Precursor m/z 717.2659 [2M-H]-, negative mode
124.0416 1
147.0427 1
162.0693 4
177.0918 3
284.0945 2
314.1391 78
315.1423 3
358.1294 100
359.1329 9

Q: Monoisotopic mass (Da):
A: 359.1369
Q: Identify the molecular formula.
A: C19H21NO6
Q: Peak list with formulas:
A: 358.1294 C19H20NO6-, 314.1391 C18H20NO4-, 162.0693 C10H10O2-
Q: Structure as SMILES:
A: COc1cc2c(cc1OC)C(CC(=O)O)N(C(=O)c1ccoc1C)CC2
Q: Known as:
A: 2-[6,7-dimethoxy-2-(2-methylfuran-3-carbonyl)-1,2,3,4-tetrahydroisoquinolin-1-yl]acetic acid
Q: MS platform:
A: Bruker timsTOF Pro 2
Q: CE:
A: 40 eV
Q: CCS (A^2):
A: 260.9
